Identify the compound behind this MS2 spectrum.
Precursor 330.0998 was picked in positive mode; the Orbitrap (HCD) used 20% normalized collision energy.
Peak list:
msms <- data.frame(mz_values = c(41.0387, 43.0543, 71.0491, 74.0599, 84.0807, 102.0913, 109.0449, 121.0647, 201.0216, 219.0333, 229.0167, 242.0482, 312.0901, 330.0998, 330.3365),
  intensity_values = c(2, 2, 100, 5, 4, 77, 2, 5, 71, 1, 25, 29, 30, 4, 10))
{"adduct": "[M+H]+", "neutral_mass": "329.0933", "precursor_ion": "C14H20NO6S+", "fragments": "312.0901 C14H18NO5S+; 242.0482 C10H12NO4S+; 201.0216 C8H9O4S+; 102.0913 C5H12NO+; 71.0491 C4H7O+", "neutral_losses": "H2O (water) to 312.0901", "formula": "C14H19NO6S", "rdbe": "6", "groups": "carboxylic acid, methoxy, sulfonamide, benzene ring", "smiles": "COc1ccc(S(=O)(=O)N(C)C2CCOC2)c(CC(=O)O)c1"}
